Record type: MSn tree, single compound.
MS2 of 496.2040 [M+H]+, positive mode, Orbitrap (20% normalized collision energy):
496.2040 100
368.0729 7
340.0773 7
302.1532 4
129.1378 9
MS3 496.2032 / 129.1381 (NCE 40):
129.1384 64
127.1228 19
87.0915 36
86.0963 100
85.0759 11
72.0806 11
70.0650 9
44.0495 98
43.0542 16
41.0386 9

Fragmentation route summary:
C22H34N5O4S2+, minus C15H17N3O4S2 gives C7H17N2+
Q: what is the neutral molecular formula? C22H33N5O4S2
Translate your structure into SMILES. CCCN1CCN(C(=O)C2CCN(S(=O)(=O)c3cc(-c4noc(CC)n4)sc3C)CC2)CC1
